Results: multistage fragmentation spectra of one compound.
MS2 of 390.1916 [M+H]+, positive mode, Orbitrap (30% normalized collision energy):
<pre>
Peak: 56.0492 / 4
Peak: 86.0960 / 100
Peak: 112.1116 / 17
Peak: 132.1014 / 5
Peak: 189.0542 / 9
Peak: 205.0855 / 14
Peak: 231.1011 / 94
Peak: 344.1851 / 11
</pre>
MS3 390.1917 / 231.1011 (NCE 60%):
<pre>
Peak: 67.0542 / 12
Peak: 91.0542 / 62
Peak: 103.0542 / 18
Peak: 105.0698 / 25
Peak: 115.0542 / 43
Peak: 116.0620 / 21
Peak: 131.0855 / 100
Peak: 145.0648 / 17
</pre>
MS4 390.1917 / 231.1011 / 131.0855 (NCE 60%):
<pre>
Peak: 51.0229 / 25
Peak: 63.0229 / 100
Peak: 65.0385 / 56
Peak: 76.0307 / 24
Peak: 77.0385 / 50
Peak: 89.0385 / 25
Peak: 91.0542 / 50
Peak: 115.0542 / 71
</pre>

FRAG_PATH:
C21H28NO6+, minus C7H13NO3 gives C14H15O3+, minus C4H4O3 gives C10H11+
FORMULA	C21H27NO6
CLASS	Organic acids and derivatives / Carboxylic acids and derivatives
SMILES	CCCc1cc(=O)oc2cc(OC(C)C(=O)NC(CC(C)C)C(=O)O)ccc12
NAME	(2S)-4-methyl-2-(2-((2-oxo-4-propyl-2H-chromen-7-yl)oxy)propanamido)pentanoic acid
